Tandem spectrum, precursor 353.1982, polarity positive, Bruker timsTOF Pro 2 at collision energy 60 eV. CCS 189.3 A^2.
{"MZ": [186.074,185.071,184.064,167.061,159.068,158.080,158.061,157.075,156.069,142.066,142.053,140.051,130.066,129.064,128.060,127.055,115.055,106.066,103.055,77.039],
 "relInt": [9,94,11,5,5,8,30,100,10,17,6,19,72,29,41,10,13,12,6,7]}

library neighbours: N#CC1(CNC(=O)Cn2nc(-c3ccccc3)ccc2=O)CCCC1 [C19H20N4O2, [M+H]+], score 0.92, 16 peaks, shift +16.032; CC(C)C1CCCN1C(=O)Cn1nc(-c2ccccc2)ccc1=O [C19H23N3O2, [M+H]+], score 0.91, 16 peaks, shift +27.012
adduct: [M+H]+
neutral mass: 352.1899
candidate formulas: C19H29ClN2O2 (-2.4 ppm), C20H24N4O2 (+2.8 ppm), C20H32OS2 (+4.2 ppm), C15H30FN2O4P (-5.1 ppm), C10H28N10S2 (-8.7 ppm); 39 CHNOPSFCl formulas within 10 ppm
formula: C20H24N4O2
smiles: O=C(Cn1nc(-c2ccccc2)ccc1=O)NCC1CCN(C2CC2)C1
